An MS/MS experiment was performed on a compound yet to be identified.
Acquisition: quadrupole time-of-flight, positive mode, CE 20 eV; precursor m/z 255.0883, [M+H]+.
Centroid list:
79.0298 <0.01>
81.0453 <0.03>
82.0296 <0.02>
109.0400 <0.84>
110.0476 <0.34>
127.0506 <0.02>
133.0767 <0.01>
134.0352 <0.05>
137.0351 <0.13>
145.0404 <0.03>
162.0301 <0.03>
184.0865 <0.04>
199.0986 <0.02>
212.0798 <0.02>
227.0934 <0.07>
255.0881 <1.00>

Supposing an [M+H]+ ion, M works out to 255.0883 - 1.0073 = 254.0810 Da.
18 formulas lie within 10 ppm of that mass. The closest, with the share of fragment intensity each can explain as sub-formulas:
C10H11FN4O3 -1.9 ppm, 96%
C13H10N4O2 +2.6 ppm, 99%
C11H15N2O3P -4.0 ppm, 86%
C12H15ClN2O2 -4.7 ppm, 84%
C8H11ClN8 +5.9 ppm, 83%
Parsimony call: C13H10N4O2 (+2.6 ppm, RDBE 11) beats C10H11FN4O3, which covers the fragments equally but needs more heteroatom kinds.
Major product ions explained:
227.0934 C12H11N4O+, loss of carbon monoxide (CO)
162.0301 C7H4N3O2+, loss of C6H7N
110.0476 C5H6N2O+, loss of C8H5N2O
109.0400 C5H5N2O+, loss of C8H6N2O
Proposed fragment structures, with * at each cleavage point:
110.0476 *c1cncc(OC)n1
109.0400 *c1cncc(OC)n1
The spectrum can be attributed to 2-methoxy-6-(3-phenyl-1,2,4-oxadiazol-5-yl)pyrazine, C13H10N4O2, COc1cncc(-c2nc(-c3ccccc3)no2)n1.
Remember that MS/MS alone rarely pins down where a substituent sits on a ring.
